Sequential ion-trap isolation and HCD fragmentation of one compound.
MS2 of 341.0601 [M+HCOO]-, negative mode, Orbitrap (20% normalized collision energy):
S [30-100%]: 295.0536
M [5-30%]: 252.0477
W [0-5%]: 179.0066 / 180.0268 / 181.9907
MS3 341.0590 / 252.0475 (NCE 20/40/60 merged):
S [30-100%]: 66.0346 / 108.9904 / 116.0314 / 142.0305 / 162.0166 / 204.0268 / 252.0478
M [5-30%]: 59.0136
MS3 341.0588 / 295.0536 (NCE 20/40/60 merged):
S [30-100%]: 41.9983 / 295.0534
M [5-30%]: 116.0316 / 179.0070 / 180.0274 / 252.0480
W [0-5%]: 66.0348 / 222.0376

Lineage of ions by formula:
C11H12F3N2O7-, minus C2H3NO3 gives C9H9F3NO4-
C11H12F3N2O7-, minus CH2O2 gives C10H10F3N2O5-
Formula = C10H11F3N2O5
Smiles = O=c1[nH]c(=O)n(C2CC(O)C(CO)O2)cc1C(F)(F)F
Name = Trifluridine
